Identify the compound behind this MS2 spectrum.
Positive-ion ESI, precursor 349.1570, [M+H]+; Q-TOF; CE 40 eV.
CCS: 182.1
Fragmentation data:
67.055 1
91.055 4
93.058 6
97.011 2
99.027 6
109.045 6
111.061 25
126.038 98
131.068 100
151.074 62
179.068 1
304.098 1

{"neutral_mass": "348.1483", "formula": "C16H23F3N2OS", "smiles": "CN(C)C(CNC(=O)C1CCCC(C(F)(F)F)C1)c1ccsc1"}
